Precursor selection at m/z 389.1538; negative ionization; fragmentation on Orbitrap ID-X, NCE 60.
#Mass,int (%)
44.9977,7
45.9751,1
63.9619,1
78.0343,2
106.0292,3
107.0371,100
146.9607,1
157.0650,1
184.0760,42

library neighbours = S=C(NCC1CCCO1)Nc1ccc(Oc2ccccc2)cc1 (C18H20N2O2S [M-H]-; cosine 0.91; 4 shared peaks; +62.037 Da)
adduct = [M+HCOO]-
formula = C19H24N2O2S
smiles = CC(C)OCCCNC(=S)Nc1ccc(Oc2ccccc2)cc1
